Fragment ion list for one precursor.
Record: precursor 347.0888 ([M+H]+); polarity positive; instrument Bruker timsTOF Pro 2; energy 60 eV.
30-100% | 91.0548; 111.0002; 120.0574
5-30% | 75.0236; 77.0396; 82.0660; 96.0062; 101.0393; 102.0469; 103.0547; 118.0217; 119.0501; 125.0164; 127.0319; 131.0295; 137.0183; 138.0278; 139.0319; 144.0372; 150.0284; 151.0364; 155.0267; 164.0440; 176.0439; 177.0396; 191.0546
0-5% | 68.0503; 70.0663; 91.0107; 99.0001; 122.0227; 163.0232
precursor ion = C14H15ClF3N4O+
fragments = 191.0546 C6H6F3N4+; 164.0440 C5H5F3N3+; 138.0278 C3H3F3N3+; 118.0217 C3H2F2N3+; 82.0660 C5H8N+
formula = C14H14ClF3N4O
smiles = FC(F)(F)c1nnc2n1CCN(CCOc1cccc(Cl)c1)C2
name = 7-[2-(3-chlorophenoxy)ethyl]-3-(trifluoromethyl)-5H,6H,7H,8H-[1,2,4]triazolo[4,3-a]pyrazine
